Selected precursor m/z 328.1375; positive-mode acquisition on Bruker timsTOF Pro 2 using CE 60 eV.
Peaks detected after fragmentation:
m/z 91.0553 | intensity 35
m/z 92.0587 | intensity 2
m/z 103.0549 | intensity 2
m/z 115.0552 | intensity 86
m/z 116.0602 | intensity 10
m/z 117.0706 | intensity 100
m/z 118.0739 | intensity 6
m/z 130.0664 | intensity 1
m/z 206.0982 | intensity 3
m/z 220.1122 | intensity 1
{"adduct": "[M+H]+", "formula": "C19H21NO2S", "smiles": "Cc1c(CS(C)=O)cccc1NC(=O)C1(c2ccccc2)CC1", "name": "N-[3-(methanesulfinylmethyl)-2-methylphenyl]-1-phenylcyclopropane-1-carboxamide"}
